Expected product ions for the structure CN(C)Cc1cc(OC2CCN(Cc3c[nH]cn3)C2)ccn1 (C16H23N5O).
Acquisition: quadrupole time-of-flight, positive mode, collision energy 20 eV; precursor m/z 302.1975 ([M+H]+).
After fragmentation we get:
mass_to_charge = { 70.065, 81.045, 150.103, 153.103, 222.161, 302.199 };
i = { 4, 2, 100, 29, 9, 10 };
